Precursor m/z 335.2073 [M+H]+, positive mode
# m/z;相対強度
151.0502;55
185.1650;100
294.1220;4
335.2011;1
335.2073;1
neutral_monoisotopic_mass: 334.2005. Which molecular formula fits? C17H26N4O3. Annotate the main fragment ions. 185.1650 C10H21N2O+, 151.0502 C7H7N2O2+. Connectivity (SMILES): COc1cc(NC(=O)N2CCN(C3CCOCC3)CC2C)ccn1. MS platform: Orbitrap ID-X. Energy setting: NCE 15.
